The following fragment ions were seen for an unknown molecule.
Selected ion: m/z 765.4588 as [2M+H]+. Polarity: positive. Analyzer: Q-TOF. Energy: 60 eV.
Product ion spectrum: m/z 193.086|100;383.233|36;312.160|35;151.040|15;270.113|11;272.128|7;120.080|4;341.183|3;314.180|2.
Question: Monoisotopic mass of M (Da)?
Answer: 382.2256
Question: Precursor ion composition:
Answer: C46H61N4O6+
Question: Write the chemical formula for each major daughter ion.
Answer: 383.233 C23H31N2O3+; 312.160 C19H22NO3+; 270.113 C16H16NO3+; 193.086 C11H13O3+; 151.040 C8H7O3+
Question: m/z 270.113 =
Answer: C16H16NO3+
Question: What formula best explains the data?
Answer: C23H30N2O3
Question: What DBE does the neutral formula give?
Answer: 10
Question: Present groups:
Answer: amide, methoxy, tertiary amine, benzene ring, pyrrolidine
Question: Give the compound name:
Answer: 4-methoxy-N-{2-methyl-5-[(pyrrolidin-1-yl)methyl]phenyl}-2-(propan-2-yloxy)benzamide
Question: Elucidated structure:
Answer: COc1ccc(C(=O)Nc2cc(CN3CCCC3)ccc2C)c(OC(C)C)c1
